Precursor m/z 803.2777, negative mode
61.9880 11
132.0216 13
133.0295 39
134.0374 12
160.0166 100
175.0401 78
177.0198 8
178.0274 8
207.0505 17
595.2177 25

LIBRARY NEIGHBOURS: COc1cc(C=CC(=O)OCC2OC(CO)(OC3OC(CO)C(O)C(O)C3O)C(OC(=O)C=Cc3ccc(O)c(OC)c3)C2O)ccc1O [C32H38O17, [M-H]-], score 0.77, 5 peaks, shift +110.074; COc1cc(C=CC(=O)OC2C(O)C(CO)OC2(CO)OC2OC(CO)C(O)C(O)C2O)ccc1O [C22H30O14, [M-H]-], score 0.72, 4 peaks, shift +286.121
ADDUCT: [M+HCOO]-
NEUTRAL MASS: 758.2786
FORMULA: C38H46O16
FRAGMENTS: 595.2177 C32H35O11-, 178.0274 C9H6O4-, 177.0198 C9H5O4-, 175.0401 C10H7O3-, 160.0166 C9H4O3-, 134.0374 C8H6O2-, 133.0295 C8H5O2-, 132.0216 C8H4O2-
GROUPS: ester; lactone; alcohol; methoxy; glycoside; benzene ring; furan
SMILES: COc1cc(C=CC(=O)OC2CC(OC(C)=O)C(OC(C)=O)C3C2CCC2C(=O)OC(c4ccoc4)CC23C)ccc1OC1OC(CO)C(O)C(O)C1O
INSTRUMENT: Orbitrap ID-X
COLLISION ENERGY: merged NCE 15/20/60
